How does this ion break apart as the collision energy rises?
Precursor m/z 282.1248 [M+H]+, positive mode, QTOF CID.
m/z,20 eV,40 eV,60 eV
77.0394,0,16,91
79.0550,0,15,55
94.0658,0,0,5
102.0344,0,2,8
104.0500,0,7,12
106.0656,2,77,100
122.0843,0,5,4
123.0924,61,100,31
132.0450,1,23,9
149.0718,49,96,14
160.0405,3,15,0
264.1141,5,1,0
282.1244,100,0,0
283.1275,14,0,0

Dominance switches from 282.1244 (C16H16N3O2+) to 106.0656 (C7H8N+) across the collision energy range.
FORMULA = C16H15N3O2
SMILES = Cc1cc(C)nc(NC(=O)Cc2noc3ccccc23)c1
NAME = 2-(1,2-benzoxazol-3-yl)-N-(4,6-dimethylpyridin-2-yl)acetamide
